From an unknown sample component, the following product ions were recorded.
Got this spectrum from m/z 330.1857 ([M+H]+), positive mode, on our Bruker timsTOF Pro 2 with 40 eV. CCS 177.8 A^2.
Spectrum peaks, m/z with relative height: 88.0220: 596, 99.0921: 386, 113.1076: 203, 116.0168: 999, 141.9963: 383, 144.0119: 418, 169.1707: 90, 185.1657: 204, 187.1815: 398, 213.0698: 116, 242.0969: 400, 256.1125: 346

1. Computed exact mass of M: 329.1773
2. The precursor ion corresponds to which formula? C15H28N3O3S+
3. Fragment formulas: 144.0119 C5H6NO2S+, 116.0168 C4H6NOS+, 88.0220 C3H6NS+
4. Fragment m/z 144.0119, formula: C5H6NO2S+
5. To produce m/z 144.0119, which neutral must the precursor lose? C10H22N2O
6. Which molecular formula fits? C15H27N3O3S
7. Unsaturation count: 4
8. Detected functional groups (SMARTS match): amide, lactam, alcohol, tertiary amine, thioether, piperazine
9. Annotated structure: CC(C)(C)C(O)CN1CCN(C(=O)CN2CSCC2=O)CC1
